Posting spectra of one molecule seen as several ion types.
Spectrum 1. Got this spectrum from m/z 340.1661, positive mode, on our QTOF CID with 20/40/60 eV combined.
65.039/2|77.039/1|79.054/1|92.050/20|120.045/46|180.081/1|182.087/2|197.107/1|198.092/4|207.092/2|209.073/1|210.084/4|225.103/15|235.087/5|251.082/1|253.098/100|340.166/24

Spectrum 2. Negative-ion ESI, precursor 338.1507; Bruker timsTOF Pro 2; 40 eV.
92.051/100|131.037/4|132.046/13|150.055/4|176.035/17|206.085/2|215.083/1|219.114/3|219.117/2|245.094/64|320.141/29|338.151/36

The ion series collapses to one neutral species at 339.1588 from 340.1661 as [M+H]+, 339.1580 from 338.1507 as [M-H]-.
Formula: C19H21N3O3. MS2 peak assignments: from the [M-H]- precursor, 320.141 C19H18N3O2-, 245.094 C13H13N2O3-, 132.046 C8H6NO-, 131.037 C8H5NO-, 92.051 C6H6N-. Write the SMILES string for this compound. Cc1ccc(C(=O)N2CCOCC2)cc1NC(=O)c1cnccc1C.
